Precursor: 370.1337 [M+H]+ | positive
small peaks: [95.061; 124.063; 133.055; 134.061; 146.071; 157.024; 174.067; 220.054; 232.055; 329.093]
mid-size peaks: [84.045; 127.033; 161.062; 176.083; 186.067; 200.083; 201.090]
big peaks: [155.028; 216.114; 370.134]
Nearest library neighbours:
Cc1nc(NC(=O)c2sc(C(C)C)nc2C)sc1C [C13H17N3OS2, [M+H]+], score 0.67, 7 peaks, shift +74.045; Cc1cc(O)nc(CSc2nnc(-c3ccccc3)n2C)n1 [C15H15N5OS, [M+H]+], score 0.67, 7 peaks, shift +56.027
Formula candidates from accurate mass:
C18H19N5O2S (+1.3 ppm), C20H20ClN3O2 (+5.5 ppm), C10H18ClF2N9O2 (+6.6 ppm); 94 CHNOPSFCl formulas within 10 ppm
Give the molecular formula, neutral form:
C18H19N5O2S
State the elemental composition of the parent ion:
C18H20N5O2S+
Peak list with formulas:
216.114 C12H14N3O+, 200.083 C11H10N3O+, 176.083 C9H10N3O+, 155.028 C6H7N2OS+, 127.033 C5H7N2S+
SMILES:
C=CCn1c(SCc2nc(C)cc(O)n2)nnc1-c1ccccc1OC
Which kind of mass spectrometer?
Bruker timsTOF Pro 2
CE:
20/40/60 eV combined
Collision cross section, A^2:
186.4
